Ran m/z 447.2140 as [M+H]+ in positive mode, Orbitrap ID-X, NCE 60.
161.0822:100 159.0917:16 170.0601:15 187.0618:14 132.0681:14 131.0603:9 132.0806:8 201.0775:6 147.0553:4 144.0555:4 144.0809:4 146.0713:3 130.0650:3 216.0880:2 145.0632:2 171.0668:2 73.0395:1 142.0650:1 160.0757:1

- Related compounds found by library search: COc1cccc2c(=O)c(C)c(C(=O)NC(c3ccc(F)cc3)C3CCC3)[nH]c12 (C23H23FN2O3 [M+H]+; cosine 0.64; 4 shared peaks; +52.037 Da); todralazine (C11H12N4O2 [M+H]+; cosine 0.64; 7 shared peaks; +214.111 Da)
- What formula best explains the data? C24H26N6O3
- Canonical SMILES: CC(C)(C)OC(=O)NC(Cc1c[nH]c2ccccc12)C(=O)NNc1ncnc2ccccc12
